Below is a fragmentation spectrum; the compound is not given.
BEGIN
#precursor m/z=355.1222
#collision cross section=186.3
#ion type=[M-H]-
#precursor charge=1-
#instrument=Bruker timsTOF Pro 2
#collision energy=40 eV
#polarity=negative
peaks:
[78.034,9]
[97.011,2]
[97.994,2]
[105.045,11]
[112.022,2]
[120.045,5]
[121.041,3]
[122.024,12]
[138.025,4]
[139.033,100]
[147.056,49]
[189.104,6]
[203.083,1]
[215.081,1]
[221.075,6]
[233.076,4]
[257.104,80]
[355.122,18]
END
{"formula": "C18H20N4O2S", "smiles": "s1cc(C2CC2)nc1NC(=O)C1CCCN(C(=O)c2ccncc2)C1"}
